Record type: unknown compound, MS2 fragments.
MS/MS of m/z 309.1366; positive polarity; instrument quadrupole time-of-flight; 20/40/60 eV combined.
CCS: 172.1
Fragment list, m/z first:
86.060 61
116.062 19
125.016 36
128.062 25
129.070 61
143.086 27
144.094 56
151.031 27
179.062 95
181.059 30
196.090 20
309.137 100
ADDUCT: [M+H]+
NEUTRAL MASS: 308.1292
PRECURSOR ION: C16H22ClN2O2+
FRAGMENTS: 179.062 C11H12Cl+, 144.094 C11H12+, 129.070 C10H9+, 125.016 C7H6Cl+, 86.060 C4H8NO+
DIAGNOSTIC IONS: 125.016 = chlorobenzyl
FORMULA: C16H21ClN2O2
SMILES: CC1CC1C(NC(=O)C1CNCCO1)c1ccc(Cl)cc1
